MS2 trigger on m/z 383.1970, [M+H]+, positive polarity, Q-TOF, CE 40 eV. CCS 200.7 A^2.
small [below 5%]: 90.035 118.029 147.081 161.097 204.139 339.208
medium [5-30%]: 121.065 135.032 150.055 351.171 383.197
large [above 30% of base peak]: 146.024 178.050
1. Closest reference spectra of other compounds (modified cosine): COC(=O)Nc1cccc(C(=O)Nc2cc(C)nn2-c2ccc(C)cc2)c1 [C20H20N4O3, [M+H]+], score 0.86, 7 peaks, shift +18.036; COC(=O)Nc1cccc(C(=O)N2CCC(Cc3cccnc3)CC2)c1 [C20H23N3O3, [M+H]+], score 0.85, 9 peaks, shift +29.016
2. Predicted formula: C22H26N2O4
3. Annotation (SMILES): C1CN(C(=O)c2cccc(NC(=O)OC)c2)CCC1Cc1ccc(OC)cc1
